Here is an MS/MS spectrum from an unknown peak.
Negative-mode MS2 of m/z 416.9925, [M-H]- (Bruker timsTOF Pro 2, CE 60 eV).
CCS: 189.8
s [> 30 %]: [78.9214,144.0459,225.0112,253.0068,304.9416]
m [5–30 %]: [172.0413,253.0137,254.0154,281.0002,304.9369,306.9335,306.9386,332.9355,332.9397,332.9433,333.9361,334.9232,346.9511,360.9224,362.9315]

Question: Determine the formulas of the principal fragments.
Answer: 346.9511 C14H8BrN2O2S-, 332.9355 C13H6BrN2O2S-
Question: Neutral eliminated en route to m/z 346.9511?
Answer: C4H6O
Question: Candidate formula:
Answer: C18H15BrN2O3S
Question: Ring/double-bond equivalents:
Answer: 12
Question: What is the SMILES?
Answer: C=CCOc1ccc(C=Cc2nc3sc(Br)cc3c(=O)[nH]2)cc1OC
